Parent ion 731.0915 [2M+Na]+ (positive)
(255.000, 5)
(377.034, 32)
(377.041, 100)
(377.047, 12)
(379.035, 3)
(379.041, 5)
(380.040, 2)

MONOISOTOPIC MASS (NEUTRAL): 354.0508
Which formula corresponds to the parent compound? C15H15FN2O3S2
Instrument: Bruker timsTOF Pro 2
Collision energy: 40 eV
Collision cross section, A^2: 253.1
